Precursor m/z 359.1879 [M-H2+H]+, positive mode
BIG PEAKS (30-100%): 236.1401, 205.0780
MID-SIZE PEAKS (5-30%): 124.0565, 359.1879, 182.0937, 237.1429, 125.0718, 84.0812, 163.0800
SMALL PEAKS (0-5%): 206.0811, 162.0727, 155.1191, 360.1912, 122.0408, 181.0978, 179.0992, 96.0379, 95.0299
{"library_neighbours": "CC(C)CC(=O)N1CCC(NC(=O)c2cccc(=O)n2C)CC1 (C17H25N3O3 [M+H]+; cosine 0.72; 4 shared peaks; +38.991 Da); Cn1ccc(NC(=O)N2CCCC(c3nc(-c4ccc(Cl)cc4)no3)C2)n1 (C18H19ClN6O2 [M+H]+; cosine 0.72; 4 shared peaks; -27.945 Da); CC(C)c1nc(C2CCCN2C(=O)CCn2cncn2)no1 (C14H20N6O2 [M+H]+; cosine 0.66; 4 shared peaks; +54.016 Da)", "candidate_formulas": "C19H25FN4O2 (+0.3 ppm), C21H29ClN2O (-1.6 ppm), C16H29ClF4N2 (+2.0 ppm), C14H28N6O3S (+5.3 ppm); 47 CHNOPSFCl formulas within 10 ppm", "formula": "C19H25FN4O2", "fragments": "236.1401 C12H18N3O2+, 205.0780 C11H10FN2O+, 124.0565 C7H7FN+", "smiles": "O=C(NC1CCN(c2ccc(F)cc2)C1)NC1CCN(C2CCC2)C1=O", "name": "1-(1-cyclobutyl-2-oxopyrrolidin-3-yl)-3-[1-(4-fluorophenyl)pyrrolidin-3-yl]urea", "instrument": "Bruker timsTOF Pro 2", "collision_energy": "20/40/60 eV combined", "ccs": "182.4"}
